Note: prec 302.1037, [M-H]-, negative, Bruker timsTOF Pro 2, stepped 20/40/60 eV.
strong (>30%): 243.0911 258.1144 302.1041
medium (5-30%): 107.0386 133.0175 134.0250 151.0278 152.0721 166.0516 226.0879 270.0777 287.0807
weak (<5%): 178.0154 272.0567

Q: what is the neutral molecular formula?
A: C16H17NO5
Q: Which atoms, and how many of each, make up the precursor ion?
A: C16H16NO5-
Q: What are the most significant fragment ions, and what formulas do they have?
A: 258.1144 C15H16NO3-, 243.0911 C14H13NO3-, 226.0879 C14H12NO2-, 166.0516 C8H8NO3-, 152.0721 C8H10NO2-, 151.0278 C7H5NO3-, 133.0175 C7H3NO2-, 107.0386 C6H5NO-
Q: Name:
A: 3-methoxy-4-(2-propylfuran-3-amido)benzoic acid
Q: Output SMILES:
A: CCCc1occc1C(=O)Nc1ccc(C(=O)O)cc1OC
